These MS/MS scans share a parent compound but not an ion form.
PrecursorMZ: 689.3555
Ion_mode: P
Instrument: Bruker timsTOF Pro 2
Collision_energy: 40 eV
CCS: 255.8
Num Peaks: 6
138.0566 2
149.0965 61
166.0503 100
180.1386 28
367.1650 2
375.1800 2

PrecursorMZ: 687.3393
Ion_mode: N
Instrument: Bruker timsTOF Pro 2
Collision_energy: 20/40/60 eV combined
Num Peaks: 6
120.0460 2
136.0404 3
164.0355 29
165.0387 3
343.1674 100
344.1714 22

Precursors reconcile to 344.1741 from 689.3555 as [2M+H]+, 344.1733 from 687.3393 as [2M-H]-.
Elemental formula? C19H24N2O4. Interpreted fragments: from the [2M-H]- precursor, 343.1674 C19H23N2O4-; 164.0355 C8H6NO3-. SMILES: COc1c(C)cc(CN(C)C(=O)Cn2c(C)cc(O)cc2=O)cc1C.
